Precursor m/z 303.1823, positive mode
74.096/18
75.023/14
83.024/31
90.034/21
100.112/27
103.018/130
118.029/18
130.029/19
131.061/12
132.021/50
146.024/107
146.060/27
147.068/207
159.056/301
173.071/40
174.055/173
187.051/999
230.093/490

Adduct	[M+H]+
Neutral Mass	302.1743
Candidate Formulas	C16H22N4O2 (+2.5 ppm), C14H27N2O3P (-3.0 ppm), C15H27ClN2O2 (-3.6 ppm); 16 CHNOPSFCl formulas within 10 ppm
Formula	C16H22N4O2
Fragments	230.093 C12H12N3O2+; 187.051 C10H7N2O2+; 159.056 C9H7N2O+
Smiles	CCN(CC)CCNC(=O)c1ccc(-c2nc(C)no2)cc1
Instrument	Bruker timsTOF Pro 2
Collision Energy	40 eV
Ccs	179.3
